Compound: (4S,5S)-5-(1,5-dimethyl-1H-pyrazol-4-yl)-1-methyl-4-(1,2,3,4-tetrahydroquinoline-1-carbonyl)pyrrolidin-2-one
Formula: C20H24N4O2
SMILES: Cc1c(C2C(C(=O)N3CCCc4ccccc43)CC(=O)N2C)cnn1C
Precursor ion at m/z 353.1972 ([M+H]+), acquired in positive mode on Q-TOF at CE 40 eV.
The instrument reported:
idx,m/z,I (%)
1,97.076,17
2,109.077,12
3,118.065,17
4,123.055,25
5,132.045,96
6,132.081,35
7,133.079,18
8,135.092,28
9,138.103,34
10,142.065,31
11,149.071,11
12,160.076,80
13,161.072,44
14,192.114,49
15,198.092,100
16,220.108,14
Collision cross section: 192.2
